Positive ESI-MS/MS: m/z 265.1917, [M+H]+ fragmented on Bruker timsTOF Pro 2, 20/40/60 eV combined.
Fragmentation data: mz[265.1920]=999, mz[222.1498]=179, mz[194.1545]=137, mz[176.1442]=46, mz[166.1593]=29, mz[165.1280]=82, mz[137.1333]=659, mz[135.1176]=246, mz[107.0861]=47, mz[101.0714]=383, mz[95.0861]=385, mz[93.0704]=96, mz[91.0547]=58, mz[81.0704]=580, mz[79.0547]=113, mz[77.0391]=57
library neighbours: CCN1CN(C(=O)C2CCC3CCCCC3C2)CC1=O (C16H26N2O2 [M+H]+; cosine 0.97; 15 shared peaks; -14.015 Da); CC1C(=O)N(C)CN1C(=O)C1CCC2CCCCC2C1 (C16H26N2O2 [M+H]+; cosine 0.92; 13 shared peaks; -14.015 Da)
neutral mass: 264.1838
formula: C15H24N2O2
smiles: CN1CN(C(=O)C2CCC3CCCCC3C2)CC1=O
name: 1-(decahydronaphthalene-2-carbonyl)-3-methylimidazolidin-4-one
